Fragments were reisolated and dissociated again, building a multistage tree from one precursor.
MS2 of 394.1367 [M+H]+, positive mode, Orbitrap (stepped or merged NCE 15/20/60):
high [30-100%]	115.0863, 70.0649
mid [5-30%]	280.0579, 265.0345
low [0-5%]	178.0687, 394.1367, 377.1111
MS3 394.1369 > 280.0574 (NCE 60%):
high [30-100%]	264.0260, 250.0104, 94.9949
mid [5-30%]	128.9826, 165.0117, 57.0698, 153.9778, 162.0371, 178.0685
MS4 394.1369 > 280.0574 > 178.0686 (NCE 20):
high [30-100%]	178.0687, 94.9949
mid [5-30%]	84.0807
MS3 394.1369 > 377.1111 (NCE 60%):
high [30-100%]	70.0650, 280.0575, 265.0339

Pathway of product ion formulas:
C17H24N5O2S2+ -(C5H10N2O)-> C12H14N3OS2+
C17H24N5O2S2+ -(H3N)-> C17H21N4O2S2+
Question: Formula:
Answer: C17H23N5O2S2
Question: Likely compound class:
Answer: Carboxylic acids and derivatives / Amino acids, peptides, and analogues
Question: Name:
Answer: A66
Question: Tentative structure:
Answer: CC(C)(C)c1nc(-c2sc(NC(=O)N3CCCC3C(N)=O)nc2C)cs1
